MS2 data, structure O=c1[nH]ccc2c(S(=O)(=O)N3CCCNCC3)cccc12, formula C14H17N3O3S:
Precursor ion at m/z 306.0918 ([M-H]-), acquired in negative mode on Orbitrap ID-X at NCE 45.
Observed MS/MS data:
strong (>30%): 143.0369 159.0317
medium (5-30%): 41.9981 [CNO-] 102.0343 146.0240 206.9985 [C9H5NO3S-] 306.0906 [C14H16N3O3S-]
weak (<5%): 144.0447
